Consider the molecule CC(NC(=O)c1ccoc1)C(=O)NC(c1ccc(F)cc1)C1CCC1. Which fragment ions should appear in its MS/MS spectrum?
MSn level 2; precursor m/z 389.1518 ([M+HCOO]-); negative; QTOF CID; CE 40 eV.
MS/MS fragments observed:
strong (>30%): 275.1198 343.1461
medium (5-30%): 94.0299 110.0245 247.1251
weak (<5%): 164.0345
Collision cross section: 190.6
